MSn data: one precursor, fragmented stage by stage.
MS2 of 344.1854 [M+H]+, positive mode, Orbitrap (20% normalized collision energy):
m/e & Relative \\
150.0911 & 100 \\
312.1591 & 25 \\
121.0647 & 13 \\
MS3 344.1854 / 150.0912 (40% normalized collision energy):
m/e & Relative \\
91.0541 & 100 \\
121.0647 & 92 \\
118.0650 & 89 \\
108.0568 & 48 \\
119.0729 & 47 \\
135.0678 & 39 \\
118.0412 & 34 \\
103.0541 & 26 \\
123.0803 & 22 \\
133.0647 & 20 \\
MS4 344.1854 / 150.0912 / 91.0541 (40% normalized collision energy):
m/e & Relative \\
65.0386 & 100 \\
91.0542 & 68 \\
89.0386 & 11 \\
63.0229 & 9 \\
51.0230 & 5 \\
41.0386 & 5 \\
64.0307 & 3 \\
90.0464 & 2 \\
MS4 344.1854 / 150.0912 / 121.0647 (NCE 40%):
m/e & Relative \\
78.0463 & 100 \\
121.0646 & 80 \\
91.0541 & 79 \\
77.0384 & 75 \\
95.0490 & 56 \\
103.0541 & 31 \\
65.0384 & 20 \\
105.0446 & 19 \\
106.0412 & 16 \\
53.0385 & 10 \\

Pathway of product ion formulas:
C20H26NO4+, minus C11H14O3 gives C9H12NO+, minus C2H5NO gives C7H7+
C20H26NO4+, minus C11H14O3 gives C9H12NO+, minus CH3N gives C8H9O+
formula: C20H25NO4
smiles: COc1ccc(CCC(=O)NCC(OC)c2cccc(OC)c2)cc1
